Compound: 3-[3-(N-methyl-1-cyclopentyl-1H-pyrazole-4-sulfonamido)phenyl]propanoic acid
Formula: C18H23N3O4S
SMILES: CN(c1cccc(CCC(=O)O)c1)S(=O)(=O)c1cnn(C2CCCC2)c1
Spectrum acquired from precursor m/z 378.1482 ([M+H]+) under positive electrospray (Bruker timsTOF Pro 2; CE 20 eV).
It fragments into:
Dominant, >30% | 161.0843 [C10H11NO+]
Intermediate, 5-30% | 160.0763 [C10H10NO+], 199.0543, 360.1381 [C18H22N3O3S+], 378.1487 [C18H24N3O4S+]
Minor, <5% | 176.0714 [C10H10NO2+], 292.0754 [C13H14N3O3S+]
